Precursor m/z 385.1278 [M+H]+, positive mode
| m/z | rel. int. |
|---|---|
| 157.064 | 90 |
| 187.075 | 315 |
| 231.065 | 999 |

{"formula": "C21H20O7", "class": "Lignans, neolignans and related compounds / Lignan lactones", "np_class": "Shikimates and Phenylpropanoids; Lignans; Arylnaphthalene and aryltetralin lignans", "smiles": "COc1cc(C2c3cc4c(cc3CC3COC(=O)C32)OCO4)cc(OC)c1O", "name": "4'-Demethyldeoxypodophyllotoxin", "instrument": "Orbitrap ID-X", "collision_energy": "NCE 20"}
